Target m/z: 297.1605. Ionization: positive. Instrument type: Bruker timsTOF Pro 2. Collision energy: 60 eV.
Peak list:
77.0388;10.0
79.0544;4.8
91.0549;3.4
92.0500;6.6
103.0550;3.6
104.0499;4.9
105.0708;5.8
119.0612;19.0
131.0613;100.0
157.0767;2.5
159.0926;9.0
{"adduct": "[M+H]+", "formula": "C18H20N2O2", "smiles": "Cc1ccc(C)c(OCC(O)Cn2cnc3ccccc32)c1"}
